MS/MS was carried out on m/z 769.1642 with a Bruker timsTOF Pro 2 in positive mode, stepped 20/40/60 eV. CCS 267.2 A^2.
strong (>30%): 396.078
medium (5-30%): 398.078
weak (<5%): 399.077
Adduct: [2M+Na]+
Formula: C21H15N3O2S
